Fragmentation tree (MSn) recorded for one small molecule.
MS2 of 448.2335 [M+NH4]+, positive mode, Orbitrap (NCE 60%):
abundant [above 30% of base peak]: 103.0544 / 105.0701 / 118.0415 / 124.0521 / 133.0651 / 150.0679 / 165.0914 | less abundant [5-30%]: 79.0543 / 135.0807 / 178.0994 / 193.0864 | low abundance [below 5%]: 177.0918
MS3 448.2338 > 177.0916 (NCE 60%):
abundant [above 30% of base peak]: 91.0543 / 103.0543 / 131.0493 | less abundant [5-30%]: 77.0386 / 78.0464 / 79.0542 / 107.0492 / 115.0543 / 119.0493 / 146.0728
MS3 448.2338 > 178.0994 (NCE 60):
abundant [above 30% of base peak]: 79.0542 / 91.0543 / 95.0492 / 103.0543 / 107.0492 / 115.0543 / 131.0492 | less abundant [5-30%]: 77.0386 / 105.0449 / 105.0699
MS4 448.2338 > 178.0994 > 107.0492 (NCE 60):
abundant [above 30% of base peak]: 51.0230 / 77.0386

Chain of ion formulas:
C24H34NO7+ -(C13H21NO5)-> C11H13O2+
C24H34NO7+ -(C13H20NO5)-> C11H14O2+ -(C4H7O)-> C7H7O+
Candidate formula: C24H30O7. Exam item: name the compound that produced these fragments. Maceneolignan H. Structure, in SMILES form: O(C)c1cc(CC=C)cc(OC)c1OC(C)C(OC(C)=O)c1ccc(OC)c(OC)c1. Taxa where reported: Myristica fragrans.
